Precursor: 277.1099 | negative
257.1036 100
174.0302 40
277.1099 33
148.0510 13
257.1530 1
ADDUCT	[M-H]-
FORMULA	C13H15FN4O2
SMILES	O=C1NCc2cc(NC(=O)N3CCCC(F)C3)cnc21
INSTRUMENT	Orbitrap ID-X
COLLISION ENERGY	20% (normalized)
